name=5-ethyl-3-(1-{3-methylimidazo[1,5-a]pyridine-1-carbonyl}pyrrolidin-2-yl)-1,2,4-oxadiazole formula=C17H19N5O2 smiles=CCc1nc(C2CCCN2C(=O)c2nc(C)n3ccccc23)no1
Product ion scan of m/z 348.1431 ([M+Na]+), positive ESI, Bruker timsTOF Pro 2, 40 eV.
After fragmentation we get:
big peaks: [159.053 [C7H8N2NaO+]	159.057]
mid-size peaks: [123.101]
small peaks: [125.130]
